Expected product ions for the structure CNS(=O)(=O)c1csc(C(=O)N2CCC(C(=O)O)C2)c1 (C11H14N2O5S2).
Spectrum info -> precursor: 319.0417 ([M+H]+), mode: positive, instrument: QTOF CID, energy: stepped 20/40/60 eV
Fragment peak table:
(81.988 31) = C4H2S+|(82.996 170) = C4H3S+|(98.061 39) = C5H8NO+|(124.040 28) = C6H6NO2+|(126.985 51)|(174.953 135) = C5H3O3S2+|(203.979 999) = C6H6NO3S2+|(269.989 30) = C10H8NO4S2+|(301.032 109) = C11H13N2O4S2+|(319.042 328) = C11H15N2O5S2+
Ion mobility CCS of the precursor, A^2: 172.5
